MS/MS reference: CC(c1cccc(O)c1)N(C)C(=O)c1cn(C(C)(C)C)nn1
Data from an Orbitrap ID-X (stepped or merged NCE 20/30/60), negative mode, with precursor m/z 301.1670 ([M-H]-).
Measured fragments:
65.998 | 6 / 119.050 | 24 C8H7O- / 144.045 | 5 C9H6NO- / 148.076 | 4 C9H10NO- / 158.060 | 5 C10H8NO- / 159.068 | 5 / 185.047 | 5 / 216.139 | 25 / 217.098 | 5 / 258.137 | 6 / 273.160 | 100 / 301.166 | 29 C16H21N4O2-
